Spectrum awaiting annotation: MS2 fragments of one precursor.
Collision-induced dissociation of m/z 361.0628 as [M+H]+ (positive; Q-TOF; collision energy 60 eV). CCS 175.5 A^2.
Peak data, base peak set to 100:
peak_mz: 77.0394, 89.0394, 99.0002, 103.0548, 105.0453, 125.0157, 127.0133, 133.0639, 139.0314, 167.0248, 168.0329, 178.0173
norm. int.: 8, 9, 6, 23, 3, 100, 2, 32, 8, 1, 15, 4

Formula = C17H14Cl2N4O
Smiles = Clc1ccc(-n2cncn2)c(NC(=O)CCc2ccc(Cl)cc2)c1
